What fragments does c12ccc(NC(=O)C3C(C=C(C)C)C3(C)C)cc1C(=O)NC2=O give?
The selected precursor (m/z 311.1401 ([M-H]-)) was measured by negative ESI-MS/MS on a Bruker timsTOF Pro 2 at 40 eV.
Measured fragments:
- S (over 30%): 161.0356 [C8H5N2O2-]
- M (5 to 30%): 117.0454 [C7H5N2-] / 160.0281 [C8H4N2O2-]
- W (up to 5%): 145.0165 [C8H3NO2-]
Ion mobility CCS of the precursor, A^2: 185.1
